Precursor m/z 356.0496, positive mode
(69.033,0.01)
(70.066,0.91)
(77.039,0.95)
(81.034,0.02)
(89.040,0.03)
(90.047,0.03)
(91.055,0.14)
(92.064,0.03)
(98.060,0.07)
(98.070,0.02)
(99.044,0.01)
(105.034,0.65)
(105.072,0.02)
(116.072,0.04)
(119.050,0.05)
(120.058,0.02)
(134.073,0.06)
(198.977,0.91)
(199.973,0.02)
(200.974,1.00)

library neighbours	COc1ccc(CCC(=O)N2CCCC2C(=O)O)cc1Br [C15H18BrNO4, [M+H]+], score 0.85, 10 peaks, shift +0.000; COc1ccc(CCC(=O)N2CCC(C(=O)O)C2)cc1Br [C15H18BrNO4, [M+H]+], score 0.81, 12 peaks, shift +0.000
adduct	[M+H]+
formula	C15H18BrNO4
diagnostic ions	91.055 = benzyl/tropylium; 77.039 = phenyl
rdbe	7
name	1-[3-(3-bromo-4-methoxyphenyl)propanamido]cyclobutane-1-carboxylic acid
smiles	COc1ccc(CCC(=O)NC2(C(=O)O)CCC2)cc1Br
instrument	Bruker timsTOF Pro 2
collision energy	60 eV
ccs	167.7
